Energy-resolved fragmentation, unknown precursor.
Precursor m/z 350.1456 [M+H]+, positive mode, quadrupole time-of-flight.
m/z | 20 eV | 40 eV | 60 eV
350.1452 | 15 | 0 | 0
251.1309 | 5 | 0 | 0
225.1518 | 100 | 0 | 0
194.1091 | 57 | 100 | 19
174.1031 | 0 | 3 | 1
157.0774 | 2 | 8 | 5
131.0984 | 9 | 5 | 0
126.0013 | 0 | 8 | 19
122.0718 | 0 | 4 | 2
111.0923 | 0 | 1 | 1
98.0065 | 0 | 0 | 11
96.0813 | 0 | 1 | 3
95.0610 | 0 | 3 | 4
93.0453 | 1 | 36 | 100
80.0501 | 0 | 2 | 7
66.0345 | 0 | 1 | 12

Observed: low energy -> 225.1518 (C11H18FN4+) base peak; high energy -> 93.0453 (C5H5N2+) base peak.
fragments: 225.1518 C11H18FN4+; 194.1091 C10H13FN3+; 126.0013 C5H4NOS+; 93.0453 C5H5N2+
formula: C16H20FN5OS
smiles: CN(CC1CC(F)CN1Cc1cncnc1)C(=O)Nc1ccsc1
name: 3-{[(2S,4S)-4-fluoro-1-[(pyrimidin-5-yl)methyl]pyrrolidin-2-yl]methyl}-3-methyl-1-(thiophen-3-yl)urea
